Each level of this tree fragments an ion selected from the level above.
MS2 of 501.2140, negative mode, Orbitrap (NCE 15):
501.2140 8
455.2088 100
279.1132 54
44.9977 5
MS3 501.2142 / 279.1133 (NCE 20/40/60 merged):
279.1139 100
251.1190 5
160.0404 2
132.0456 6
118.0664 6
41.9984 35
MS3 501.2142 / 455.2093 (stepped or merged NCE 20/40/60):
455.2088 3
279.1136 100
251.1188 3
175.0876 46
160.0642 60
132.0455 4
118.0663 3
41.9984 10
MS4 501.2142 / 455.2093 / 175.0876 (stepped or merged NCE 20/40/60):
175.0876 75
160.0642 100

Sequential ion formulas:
C28H29N4O5-, minus C11H14N2O3 gives C17H15N2O2-
C28H29N4O5-, minus CH2O2 gives C27H27N4O3-, minus C17H16N2O2 gives C10H11N2O-
Q: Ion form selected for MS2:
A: [M+HCOO]-
Q: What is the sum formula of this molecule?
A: C27H28N4O3
Q: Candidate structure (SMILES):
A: Cc1ccc(CNC(=O)c2cccc(CNC(=O)Nc3ccc4c(c3)CCC(=O)N4C)c2)cc1
